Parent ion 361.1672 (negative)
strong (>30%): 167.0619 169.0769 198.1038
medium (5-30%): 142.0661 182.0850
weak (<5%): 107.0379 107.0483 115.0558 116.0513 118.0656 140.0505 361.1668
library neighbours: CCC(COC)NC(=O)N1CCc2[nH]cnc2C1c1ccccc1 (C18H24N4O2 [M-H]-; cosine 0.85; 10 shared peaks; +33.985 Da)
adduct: [M-H]-
candidate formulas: C21H22N4O2 (+0.6 ppm), C15H27ClF4N2O (-0.9 ppm), C10H25ClF2N8O2 (-3.4 ppm), C14H27FN6S2 (+6.1 ppm); 65 CHNOPSFCl formulas within 10 ppm
formula: C21H22N4O2
rdbe: 13
smiles: CCOc1ccc(NC(=O)N2CCc3[nH]cnc3C2c2ccccc2)cc1
instrument: Bruker timsTOF Pro 2
collision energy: 20/40/60 eV combined
ccs: 198.3
